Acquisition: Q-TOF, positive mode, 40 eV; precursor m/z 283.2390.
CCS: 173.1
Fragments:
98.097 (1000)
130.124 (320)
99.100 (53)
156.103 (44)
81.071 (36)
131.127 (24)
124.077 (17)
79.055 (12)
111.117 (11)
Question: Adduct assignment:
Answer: [M+H]+
Question: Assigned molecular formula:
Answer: C16H30N2O2
Question: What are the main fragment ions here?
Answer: 156.103 C8H14NO2+; 130.124 C7H16NO+; 98.097 C6H12N+; 81.071 C6H9+
Question: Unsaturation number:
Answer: 3
Question: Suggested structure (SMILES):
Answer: COCC1CCN(C(=O)NC2CCCCC2(C)C)CC1
